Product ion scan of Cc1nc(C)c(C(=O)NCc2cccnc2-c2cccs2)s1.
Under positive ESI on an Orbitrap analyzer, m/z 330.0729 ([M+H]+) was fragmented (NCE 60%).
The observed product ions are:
+++ (above 30% of base peak) | 112.021 130.065 140.016 173.029 174.037
++ (5-30%) | 70.995 141.057 147.026
+ (below 5%) | 117.057 162.037
